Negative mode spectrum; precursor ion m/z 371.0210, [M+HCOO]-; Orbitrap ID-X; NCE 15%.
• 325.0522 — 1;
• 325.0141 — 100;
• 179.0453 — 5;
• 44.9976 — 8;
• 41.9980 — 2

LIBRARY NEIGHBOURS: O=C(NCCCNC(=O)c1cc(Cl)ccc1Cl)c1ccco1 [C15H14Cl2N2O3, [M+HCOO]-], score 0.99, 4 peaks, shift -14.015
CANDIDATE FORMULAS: C14H12Cl2N2O3 (+0.9 ppm), C13H6N6O3S (+1.8 ppm), C8H13Cl2N6O2P (+4.1 ppm); 57 CHNOPSFCl formulas within 5 ppm
FORMULA: C14H12Cl2N2O3
PRECURSOR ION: C15H13Cl2N2O5-
FRAGMENTS: 325.0141 C14H11Cl2N2O3-
NEUTRAL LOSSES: CH2O2 (formic acid from the adduct) to 325.0141
DIAGNOSTIC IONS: 41.9980 = cyanate
RDBE: 9
SMILES: O=C(NCCNC(=O)c1ccc(Cl)cc1Cl)c1ccco1
